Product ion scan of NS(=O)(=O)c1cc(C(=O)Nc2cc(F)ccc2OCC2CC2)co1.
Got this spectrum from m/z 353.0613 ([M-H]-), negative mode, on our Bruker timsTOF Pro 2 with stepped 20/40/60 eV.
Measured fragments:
77.9658 (3), 79.9814 (10), 125.0281 (14), 126.9951 (23), 128.9923 (12), 152.0154 (13), 219.0351 (4), 274.0864 (3), 298.0067 (7), 353.0603 (100)
